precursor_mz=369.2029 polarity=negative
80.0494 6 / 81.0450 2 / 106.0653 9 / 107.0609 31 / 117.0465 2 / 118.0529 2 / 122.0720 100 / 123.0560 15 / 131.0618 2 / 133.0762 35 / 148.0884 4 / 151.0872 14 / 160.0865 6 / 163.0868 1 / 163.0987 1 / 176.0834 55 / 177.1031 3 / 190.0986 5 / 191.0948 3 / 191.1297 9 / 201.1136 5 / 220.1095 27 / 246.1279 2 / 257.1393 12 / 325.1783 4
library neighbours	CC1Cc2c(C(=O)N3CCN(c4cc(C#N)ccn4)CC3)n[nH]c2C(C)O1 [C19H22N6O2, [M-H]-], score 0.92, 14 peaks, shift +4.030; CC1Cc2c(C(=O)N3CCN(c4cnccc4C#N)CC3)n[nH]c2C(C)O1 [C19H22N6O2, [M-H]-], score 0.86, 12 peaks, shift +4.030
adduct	[M-H]-
candidate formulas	C21H35ClOS (+1.2 ppm), C19H26N6O2 (-4.2 ppm), C16H35FN2O2S2 (-6.0 ppm), C16H27FN6O3 (-7.3 ppm), C12H28F2N8OS (+7.3 ppm); 49 CHNOPSFCl formulas within 10 ppm
formula	C19H26N6O2
rdbe	10
smiles	Cc1cc(N2CCN(C(=O)c3n[nH]c4c3CC(C)OC4C)CC2)nc(C)n1
instrument	Bruker timsTOF Pro 2
collision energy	40 eV
ccs	217.1
